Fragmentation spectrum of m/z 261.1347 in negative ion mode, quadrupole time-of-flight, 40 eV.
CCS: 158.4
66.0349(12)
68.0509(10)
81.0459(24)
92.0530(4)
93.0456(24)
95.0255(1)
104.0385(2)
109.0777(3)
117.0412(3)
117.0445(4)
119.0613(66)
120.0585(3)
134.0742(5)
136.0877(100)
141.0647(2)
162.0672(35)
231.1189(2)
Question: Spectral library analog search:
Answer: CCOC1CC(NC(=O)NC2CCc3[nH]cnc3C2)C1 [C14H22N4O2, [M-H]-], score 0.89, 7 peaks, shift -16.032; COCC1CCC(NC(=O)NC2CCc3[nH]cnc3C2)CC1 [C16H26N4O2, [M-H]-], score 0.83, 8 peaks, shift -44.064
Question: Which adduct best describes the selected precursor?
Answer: [M-H]-
Question: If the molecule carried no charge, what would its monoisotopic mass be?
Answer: 262.1430
Question: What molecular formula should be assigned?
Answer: C13H18N4O2
Question: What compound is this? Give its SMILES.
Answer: O=C(NC1CCc2[nH]cnc2C1)NC1C2COCC21
